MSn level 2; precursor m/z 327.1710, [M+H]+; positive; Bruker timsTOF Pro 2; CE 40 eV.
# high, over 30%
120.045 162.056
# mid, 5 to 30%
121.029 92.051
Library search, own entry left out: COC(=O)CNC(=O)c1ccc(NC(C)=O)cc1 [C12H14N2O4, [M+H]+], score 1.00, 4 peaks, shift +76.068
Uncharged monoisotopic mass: 326.1630
Top-ranked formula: C19H22N2O3
Loss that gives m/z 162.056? C10H15NO
Groups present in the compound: amide; phenol; benzene ring
Identify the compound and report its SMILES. CC(=O)Nc1ccc(C(=O)Nc2cc(C(C)(C)C)ccc2O)cc1
Compound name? N-(5-tert-butyl-2-hydroxyphenyl)-4-acetamidobenzamide
